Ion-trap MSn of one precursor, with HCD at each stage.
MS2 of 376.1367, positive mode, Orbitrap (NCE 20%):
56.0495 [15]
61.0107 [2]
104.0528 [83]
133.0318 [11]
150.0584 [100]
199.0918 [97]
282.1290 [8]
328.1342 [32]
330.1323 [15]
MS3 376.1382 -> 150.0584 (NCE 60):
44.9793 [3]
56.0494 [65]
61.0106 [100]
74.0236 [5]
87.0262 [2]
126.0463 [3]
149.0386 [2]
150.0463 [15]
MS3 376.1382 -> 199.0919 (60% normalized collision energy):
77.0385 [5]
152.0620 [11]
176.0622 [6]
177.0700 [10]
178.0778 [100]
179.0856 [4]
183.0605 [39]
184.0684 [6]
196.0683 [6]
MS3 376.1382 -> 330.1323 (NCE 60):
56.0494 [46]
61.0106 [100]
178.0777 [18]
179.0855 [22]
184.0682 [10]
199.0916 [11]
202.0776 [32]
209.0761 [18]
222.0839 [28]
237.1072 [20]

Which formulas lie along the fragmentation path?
C20H23FNO3S+ -(C15H11FO)-> C5H12NO2S+
C20H23FNO3S+ -(C6H11NO3S)-> C14H12F+
C20H23FNO3S+ -(CH2O2)-> C19H21FNOS+
Q: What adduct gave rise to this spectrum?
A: [M+H]+
Q: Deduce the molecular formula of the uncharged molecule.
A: C20H22FNO3S
Q: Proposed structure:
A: CSCCC(NC(=O)C(C)c1ccc(-c2ccccc2)c(F)c1)C(=O)O
Q: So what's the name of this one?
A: Flurbiprofen L-methionine
